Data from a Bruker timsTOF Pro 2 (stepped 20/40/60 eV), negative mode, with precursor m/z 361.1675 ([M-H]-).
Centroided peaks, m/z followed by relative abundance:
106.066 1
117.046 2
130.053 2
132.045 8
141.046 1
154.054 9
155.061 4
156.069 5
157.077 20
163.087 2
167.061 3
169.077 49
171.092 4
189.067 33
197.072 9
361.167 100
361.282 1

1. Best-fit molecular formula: C21H22N4O2
2. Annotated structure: CNC(=O)c1cccc(NC(=O)Cn2c(C3CC3)nc3ccccc32)c1C
